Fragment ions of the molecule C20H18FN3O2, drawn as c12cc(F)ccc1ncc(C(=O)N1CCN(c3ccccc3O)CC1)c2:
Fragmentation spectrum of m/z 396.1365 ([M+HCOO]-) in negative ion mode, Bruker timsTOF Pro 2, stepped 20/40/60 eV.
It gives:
93.034 : 3; 118.029 : 7; 132.044 : 2; 134.061 : 29; 146.040 : 14; 189.045 : 3; 208.053 : 3; 350.131 : 100
CCS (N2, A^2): 206.6
